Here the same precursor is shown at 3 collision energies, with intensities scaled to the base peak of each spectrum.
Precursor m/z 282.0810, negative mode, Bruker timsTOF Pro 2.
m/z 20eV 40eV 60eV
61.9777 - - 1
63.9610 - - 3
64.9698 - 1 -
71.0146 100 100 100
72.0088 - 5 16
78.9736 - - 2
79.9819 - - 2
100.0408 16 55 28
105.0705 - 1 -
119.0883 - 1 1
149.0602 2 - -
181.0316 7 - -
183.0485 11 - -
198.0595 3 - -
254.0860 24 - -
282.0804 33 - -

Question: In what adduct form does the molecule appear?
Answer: [M-H]-
Question: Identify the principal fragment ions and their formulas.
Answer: 254.0860 C12H16NO3S-; 183.0485 C9H11O2S-; 100.0408 C4H6NO2-; 72.0088 C2H2NO2-; 71.0146 C3H3O2-
Question: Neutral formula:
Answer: C13H17NO4S
Question: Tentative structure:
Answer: C1CC(C(=O)O)N1S(=O)(=O)Cc1c(C)cccc1C
